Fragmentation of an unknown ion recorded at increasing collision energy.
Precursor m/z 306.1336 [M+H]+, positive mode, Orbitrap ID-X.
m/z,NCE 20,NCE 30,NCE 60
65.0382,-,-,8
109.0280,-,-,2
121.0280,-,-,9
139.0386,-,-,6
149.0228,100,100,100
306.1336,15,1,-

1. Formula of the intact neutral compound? C16H19NO5
2. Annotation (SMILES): CCOC(=O)C1CCN(C(=O)c2ccc3c(c2)OCO3)CC1
